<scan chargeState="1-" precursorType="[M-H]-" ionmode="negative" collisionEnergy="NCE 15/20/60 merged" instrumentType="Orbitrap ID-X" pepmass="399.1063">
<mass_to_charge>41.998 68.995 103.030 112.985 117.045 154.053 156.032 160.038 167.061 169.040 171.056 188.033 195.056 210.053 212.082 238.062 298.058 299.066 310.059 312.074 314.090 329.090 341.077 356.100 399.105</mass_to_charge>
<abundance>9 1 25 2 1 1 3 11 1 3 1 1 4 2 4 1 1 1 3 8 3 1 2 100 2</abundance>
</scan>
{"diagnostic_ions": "41.998 = cyanate", "formula": "C20H15F3N4O2", "groups": "ketone, nitrile, urea, benzene ring, pyridine, trifluoromethyl", "smiles": "CC(=O)C1=C(C)N(c2cccc(C(F)(F)F)c2)C(=O)NC1c1ccc(C#N)nc1"}
